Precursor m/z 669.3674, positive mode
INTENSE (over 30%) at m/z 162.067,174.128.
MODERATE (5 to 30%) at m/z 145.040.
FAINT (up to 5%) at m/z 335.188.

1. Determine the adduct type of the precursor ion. [2M+H]+
2. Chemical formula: C20H22N4O
3. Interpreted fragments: 335.188 C20H23N4O+, 174.128 C12H16N+, 162.067 C8H8N3O+, 145.040 C8H5N2O+
4. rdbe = 12
5. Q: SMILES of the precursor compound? CC(Nc1cc(=O)n2ccccc2n1)c1cccc(N2CCCC2)c1
6. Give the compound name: 2-({1-[3-(pyrrolidin-1-yl)phenyl]ethyl}amino)-4H-pyrido[1,2-a]pyrimidin-4-one
7. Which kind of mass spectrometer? Bruker timsTOF Pro 2
8. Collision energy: 60 eV
9. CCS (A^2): 249.2
